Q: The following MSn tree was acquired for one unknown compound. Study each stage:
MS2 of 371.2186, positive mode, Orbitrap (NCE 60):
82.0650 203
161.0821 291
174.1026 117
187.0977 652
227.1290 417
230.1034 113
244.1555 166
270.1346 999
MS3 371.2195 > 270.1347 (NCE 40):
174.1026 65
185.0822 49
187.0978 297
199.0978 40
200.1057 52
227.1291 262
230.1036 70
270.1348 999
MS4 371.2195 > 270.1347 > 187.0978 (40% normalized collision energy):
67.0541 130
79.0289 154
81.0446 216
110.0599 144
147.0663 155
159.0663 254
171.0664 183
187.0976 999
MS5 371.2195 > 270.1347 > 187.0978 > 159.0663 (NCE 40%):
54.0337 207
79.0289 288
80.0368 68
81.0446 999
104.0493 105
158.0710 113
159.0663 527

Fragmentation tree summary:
C19H27N6O2+ -(C5H11NO)-> C14H16N5O+ -(C4H5NO)-> C10H11N4+ -(C2H4)-> C8H7N4+
adduct	[M+H]+
formula	C19H26N6O2
smiles	C1CC(c2nnc3ccc(C4CC4)nn23)CCN1C(=O)NC1CCOCC1
